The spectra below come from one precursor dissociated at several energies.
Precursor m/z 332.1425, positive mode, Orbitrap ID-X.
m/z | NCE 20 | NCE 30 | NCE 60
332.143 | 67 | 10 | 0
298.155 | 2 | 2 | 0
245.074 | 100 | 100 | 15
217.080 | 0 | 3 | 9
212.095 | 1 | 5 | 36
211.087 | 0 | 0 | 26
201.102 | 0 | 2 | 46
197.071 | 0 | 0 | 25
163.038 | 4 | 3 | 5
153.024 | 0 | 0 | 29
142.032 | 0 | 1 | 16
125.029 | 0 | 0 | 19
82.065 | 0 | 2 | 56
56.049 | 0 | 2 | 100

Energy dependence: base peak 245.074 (C13H13N2OS+) at low CE -> 56.049 (C3H6N+) at high CE.
Adduct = [M+H]+
Fragments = 245.074 C13H13N2OS+, 201.102 C12H13N2O+, 153.024 C7H7NOS+, 142.032 C6H8NOS+, 125.029 C6H7NS+, 56.049 C3H6N+
Formula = C17H21N3O2S
Smiles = Cc1c(CC(=S)N2CCOCC2)c(=O)n(-c2ccccc2)n1C
